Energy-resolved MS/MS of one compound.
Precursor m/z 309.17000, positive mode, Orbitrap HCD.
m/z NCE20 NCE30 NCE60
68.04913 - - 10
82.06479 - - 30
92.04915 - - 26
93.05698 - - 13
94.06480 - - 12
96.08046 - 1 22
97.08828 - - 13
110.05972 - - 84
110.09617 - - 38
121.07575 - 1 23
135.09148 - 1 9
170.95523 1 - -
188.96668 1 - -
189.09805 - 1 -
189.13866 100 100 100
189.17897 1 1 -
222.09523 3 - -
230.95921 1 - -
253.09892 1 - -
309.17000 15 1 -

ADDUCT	[M+H]+
FORMULA	C18H20N4O
SMILES	N#Cc1ccnc(OCC2CCN(Cc3cccnc3)CC2)c1
